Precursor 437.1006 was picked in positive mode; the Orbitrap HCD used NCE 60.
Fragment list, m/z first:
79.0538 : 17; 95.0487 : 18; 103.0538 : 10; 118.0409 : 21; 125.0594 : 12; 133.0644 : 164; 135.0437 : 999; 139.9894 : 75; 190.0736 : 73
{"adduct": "[M+H]+", "neutral_mass": "436.0938", "precursor_ion": "C22H18ClN4O4+", "fragments": "139.9894 C6H3ClNO+; 135.0437 C8H7O2+", "formula": "C22H17ClN4O4", "rdbe": "16", "groups": "amide; methoxy; benzene ring; pyridine; aryl chloride", "smiles": "COc1ccc(-c2nnc(COc3ccc(NC(=O)c4cccnc4Cl)cc3)o2)cc1", "name": "2-CHLORO-N-(4-{[5-(4-METHOXYPHENYL)-1,3,4-OXADIAZOL-2-YL]METHOXY}PHENYL)PYRIDINE-3-CARBOXAMIDE"}
